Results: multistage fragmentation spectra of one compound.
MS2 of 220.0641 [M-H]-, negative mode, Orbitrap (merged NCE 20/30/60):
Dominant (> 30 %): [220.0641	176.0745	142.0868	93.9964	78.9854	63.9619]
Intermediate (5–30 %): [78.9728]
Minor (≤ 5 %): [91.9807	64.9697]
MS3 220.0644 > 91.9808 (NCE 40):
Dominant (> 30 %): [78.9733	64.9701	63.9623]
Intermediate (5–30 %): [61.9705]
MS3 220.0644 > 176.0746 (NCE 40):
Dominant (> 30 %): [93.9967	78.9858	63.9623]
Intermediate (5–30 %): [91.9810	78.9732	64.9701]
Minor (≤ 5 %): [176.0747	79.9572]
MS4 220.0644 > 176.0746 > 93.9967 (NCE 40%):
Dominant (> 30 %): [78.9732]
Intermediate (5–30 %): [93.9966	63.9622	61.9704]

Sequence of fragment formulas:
C8H14NO4S- -(C7H12O2)-> CH2NO2S-
C8H14NO4S- -(CO2)-> C7H14NO2S- -(C6H10)-> CH4NO2S-
Question: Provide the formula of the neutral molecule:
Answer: C8H15NO4S
Question: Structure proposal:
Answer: CS(=O)(=O)N1CCC(CC(=O)O)CC1
